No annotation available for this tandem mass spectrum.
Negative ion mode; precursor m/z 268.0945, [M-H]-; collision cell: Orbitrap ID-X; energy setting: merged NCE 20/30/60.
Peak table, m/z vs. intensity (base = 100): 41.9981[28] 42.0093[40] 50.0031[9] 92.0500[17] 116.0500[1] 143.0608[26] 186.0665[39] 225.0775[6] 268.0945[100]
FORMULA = C12H11N7O
SMILES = O=C(NCc1nn[nH]n1)c1ccn(-c2ccccc2)n1
